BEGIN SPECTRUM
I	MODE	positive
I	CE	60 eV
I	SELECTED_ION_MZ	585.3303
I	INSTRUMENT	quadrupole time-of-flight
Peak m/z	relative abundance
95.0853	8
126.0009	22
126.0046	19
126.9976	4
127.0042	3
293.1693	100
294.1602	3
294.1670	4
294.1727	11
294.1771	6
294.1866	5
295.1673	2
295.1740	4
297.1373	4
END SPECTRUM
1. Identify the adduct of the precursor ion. [2M+H]+
2. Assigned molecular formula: C16H24N2OS
3. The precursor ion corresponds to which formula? C32H49N4O2S2+
4. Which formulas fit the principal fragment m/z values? 293.1693 C16H25N2OS+, 126.0009 C5H4NOS+, 95.0853 C7H11+
5. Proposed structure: Cc1nscc1C(=O)N1CCCC2(CCCCCC2)C1
